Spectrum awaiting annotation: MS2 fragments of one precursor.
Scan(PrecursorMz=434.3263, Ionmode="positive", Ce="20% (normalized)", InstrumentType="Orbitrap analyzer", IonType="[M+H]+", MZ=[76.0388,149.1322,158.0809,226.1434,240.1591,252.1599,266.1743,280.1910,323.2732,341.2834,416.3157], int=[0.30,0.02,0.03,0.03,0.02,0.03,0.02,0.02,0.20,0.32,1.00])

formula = C26H43NO4
class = Lipids and lipid-like molecules / Steroids and steroid derivatives
smiles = CC(CCC(=O)NCC(=O)O)C1CCC2C3CCC4CC(O)CCC4(C)C3CCC12C
name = Glycolithocholic acid
main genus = Homo
